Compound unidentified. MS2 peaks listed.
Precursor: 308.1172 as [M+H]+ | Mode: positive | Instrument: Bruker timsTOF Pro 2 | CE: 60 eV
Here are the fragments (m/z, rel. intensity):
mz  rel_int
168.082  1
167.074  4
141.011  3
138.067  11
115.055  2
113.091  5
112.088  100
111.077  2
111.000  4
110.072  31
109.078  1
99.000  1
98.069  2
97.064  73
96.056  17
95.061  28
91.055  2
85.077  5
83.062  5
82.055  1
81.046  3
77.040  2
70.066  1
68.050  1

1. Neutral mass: 307.1088
2. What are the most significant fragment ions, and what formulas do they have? 141.011 C7H6ClO+, 138.067 C6H8N3O+, 112.088 C5H10N3+, 111.000 C6H4Cl+, 110.072 C5H8N3+, 96.056 C4H6N3+, 95.061 C5H7N2+, 83.062 C4H7N2+
3. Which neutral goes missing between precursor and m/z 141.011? C8H13N3O
4. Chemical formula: C15H18ClN3O2
5. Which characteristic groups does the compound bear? amide; benzene ring; pyrazole; aryl chloride
6. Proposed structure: Cc1cc(NC(=O)CCCOc2ccccc2Cl)n(C)n1
